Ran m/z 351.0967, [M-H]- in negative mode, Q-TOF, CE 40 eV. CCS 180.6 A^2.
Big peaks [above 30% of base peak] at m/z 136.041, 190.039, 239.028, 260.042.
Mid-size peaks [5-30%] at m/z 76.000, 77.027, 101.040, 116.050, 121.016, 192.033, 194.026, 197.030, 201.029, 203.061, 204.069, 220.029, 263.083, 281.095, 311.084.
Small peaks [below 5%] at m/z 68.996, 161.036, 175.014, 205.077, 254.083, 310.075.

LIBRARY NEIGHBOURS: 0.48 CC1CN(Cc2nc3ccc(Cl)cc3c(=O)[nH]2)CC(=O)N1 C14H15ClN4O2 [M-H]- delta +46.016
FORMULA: C17H15F3N2O3
FRAGMENTS: 281.095 C16H13N2O3-, 263.083 C16H11N2O2-, 260.042 C10H7F3N2O3-, 239.028 C10H5F2N2O3-, 190.039 C9H6N2O3-, 136.041 C7H6NO2-, 121.016 C6H3NO2-, 101.040 C8H5-
SMILES: COC(=O)c1cc(C(=O)NC(Cc2ccccc2)C(F)(F)F)ccn1
